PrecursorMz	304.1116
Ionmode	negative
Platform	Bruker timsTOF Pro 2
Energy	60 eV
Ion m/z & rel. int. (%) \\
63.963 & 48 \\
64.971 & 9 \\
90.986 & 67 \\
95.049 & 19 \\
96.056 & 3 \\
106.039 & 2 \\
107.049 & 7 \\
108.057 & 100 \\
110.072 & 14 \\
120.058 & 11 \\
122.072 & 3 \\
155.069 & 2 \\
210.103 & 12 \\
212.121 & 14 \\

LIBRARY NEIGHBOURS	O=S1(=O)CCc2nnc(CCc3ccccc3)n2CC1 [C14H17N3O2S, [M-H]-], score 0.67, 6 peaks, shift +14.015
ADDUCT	[M-H]-
CANDIDATE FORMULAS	C10H20ClN7S (-0.2 ppm), C14H21ClFNO3 (-1.7 ppm), C15H19N3O2S (-3.0 ppm), C9H17FN7O2P (+7.7 ppm); 40 CHNOPSFCl formulas within 10 ppm
FORMULA	C15H19N3O2S
FRAGMENTS	210.103 C13H12N3-, 110.072 C5H8N3-, 108.057 C5H6N3-, 90.986 C2H3O2S-, 63.963 O2S-
SMILES	O=S1(=O)CCc2nnc(CCCc3ccccc3)n2CC1
